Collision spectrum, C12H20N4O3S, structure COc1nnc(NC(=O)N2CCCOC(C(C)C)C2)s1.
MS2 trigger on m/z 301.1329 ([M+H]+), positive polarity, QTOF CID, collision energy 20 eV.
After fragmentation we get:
84.0445 31
86.0598 59
88.0759 21
144.1386 999
158.0022 680
159.9978 38
170.1178 61
301.1325 198
